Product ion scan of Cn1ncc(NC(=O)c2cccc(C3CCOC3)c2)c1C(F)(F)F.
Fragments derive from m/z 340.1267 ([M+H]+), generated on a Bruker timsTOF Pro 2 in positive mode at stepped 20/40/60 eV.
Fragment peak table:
91.056 = 27; 119.049 = 29; 129.070 = 32; 157.066 = 51; 175.075 = 61; 300.116 = 32; 320.121 = 29; 340.127 = 100
